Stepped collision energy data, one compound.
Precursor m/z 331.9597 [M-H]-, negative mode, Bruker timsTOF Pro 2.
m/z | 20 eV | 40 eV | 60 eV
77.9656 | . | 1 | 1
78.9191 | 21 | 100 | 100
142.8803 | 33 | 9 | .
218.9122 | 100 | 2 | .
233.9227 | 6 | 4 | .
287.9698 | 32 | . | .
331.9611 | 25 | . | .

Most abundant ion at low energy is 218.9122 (C6H4BrO2S-); at high energy it is 78.9191 (Br-).
Interpreted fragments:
287.9698 C10H11BrNO2S-; 218.9122 C6H4BrO2S-; 78.9191 Br-
So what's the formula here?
C11H12BrNO4S
What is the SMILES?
N(C1CC(C(=O)O)C1)S(=O)(=O)c1ccccc1Br
Name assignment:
3-(2-bromobenzenesulfonamido)cyclobutane-1-carboxylic acid
